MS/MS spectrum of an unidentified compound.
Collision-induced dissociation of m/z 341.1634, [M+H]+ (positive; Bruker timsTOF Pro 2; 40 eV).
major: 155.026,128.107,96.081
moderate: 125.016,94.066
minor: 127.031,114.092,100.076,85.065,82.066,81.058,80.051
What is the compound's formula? C17H25ClN2O3. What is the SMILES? COc1ccc(Cl)cc1CC(=O)N(C)CC1CC(OC)CN1C.
